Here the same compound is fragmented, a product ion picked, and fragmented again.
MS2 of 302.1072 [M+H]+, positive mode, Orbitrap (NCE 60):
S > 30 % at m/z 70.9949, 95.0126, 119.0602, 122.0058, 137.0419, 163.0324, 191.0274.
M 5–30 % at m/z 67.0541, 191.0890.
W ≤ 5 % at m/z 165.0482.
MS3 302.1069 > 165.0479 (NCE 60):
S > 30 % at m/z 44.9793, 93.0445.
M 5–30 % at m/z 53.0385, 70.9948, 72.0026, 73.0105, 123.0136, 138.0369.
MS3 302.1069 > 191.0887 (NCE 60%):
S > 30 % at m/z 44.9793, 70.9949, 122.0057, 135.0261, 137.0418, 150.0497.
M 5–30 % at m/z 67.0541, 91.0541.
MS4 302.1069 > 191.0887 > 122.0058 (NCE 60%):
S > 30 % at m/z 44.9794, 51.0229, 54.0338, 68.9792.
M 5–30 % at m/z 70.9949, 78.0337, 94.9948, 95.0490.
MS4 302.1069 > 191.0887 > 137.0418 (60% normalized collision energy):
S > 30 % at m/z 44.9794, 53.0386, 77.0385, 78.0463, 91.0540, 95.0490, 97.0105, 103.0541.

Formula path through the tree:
C14H16N5OS+ -(C6H7N3O)-> C8H9N2S+
Chemical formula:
C14H15N5OS
Translate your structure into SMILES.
Cc1nc(-n2cccc2)sc1C(=O)NCCn1cccn1
